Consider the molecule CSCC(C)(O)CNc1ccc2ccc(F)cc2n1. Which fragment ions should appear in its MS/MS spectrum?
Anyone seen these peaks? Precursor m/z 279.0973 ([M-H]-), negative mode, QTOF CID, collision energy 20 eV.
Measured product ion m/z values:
103.0231 2 C4H7OS-
146.0401 3 C9H5FN-
161.0507 5 C9H6FN2-
175.0677 14 C10H8FN2-
217.0781 100 C12H10FN2O-
231.0934 19 C13H12FN2O-
261.0865 5 C14H14FN2S-
279.0974 17 C14H16FN2OS-
